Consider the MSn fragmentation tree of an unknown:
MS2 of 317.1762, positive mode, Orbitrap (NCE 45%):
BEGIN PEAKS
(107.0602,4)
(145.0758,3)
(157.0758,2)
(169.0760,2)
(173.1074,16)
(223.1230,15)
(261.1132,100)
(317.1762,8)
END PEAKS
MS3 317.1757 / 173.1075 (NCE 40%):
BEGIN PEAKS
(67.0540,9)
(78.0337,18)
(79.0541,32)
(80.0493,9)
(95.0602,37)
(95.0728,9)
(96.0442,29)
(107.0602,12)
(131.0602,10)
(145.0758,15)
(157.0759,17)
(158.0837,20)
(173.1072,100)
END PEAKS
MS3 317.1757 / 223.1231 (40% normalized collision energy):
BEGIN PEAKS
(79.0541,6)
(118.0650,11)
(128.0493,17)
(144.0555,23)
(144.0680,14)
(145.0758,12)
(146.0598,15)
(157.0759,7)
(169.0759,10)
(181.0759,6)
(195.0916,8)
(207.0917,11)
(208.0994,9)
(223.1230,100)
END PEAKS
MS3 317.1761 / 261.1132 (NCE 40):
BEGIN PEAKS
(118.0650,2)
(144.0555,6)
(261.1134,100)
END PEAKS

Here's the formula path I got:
C20H21N4+, minus C4H8 gives C16H13N4+
adduct: [M+H]+
formula: C20H20N4
smiles: CCCCn1c(-c2cccc(C)c2)nc2nc3ccccc3nc21
